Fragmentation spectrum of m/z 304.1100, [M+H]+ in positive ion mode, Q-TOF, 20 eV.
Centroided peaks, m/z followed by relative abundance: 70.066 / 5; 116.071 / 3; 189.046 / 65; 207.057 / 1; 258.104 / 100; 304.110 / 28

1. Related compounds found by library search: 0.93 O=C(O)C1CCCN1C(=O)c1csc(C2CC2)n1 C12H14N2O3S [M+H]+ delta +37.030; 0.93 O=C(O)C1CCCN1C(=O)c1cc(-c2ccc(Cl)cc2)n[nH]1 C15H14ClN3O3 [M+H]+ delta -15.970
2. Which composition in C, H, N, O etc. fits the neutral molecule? C15H14FN3O3
3. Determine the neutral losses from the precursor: CH2O2 (formic acid (or H2O + CO)) to 258.104
4. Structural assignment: O=C(O)C1CCCN1C(=O)c1cc(-c2ccc(F)cc2)[nH]n1
